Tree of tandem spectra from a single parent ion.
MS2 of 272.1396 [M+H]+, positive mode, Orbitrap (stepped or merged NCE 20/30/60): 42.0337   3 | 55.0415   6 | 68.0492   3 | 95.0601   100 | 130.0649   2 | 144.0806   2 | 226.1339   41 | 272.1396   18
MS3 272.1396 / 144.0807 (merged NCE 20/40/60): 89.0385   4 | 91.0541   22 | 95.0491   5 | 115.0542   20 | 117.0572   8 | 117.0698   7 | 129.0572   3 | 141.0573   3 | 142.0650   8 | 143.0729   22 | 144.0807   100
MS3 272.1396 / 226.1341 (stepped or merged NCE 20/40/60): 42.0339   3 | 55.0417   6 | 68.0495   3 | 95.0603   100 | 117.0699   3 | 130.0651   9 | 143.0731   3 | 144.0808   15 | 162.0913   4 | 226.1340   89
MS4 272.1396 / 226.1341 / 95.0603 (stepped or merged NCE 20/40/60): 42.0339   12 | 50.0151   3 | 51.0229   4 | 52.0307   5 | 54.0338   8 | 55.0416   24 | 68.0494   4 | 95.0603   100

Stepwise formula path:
C15H18N3O2+, minus C5H8N2O2 gives C10H10N+
C15H18N3O2+, minus CH2O2 gives C14H16N3+, minus C9H9N gives C5H7N2+
- Candidate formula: C15H17N3O2
- Report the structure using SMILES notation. Cn1ccc(CN2CCC(C(=O)O)c3ccccc32)n1
- Compound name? 1-[(1-methyl-1H-pyrazol-3-yl)methyl]-1,2,3,4-tetrahydroquinoline-4-carboxylic acid
